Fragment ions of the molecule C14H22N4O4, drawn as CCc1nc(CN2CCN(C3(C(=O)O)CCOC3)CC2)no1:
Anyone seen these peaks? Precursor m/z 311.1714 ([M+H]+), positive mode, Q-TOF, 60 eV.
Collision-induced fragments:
98.084 = 100 (C5H10N2+), 83.061 = 34 (C4H7N2+), 97.076 = 29 (C5H9N2+),
70.065 = 5 (C4H8N+), 68.050 = 4 (C4H6N+), 82.064 = 2 (C5H8N+)
Collision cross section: 173.4
